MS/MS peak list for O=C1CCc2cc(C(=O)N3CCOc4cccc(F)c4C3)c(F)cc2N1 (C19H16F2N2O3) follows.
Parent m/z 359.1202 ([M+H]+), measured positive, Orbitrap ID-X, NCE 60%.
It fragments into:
#mz, rel_int [%], Annotation
192.045, 100.0, C10H7FNO2+
164.051, 21.4, C9H7FNO+
150.035, 7.0, C8H5FNO+
136.056, 11.9, C8H7FN+
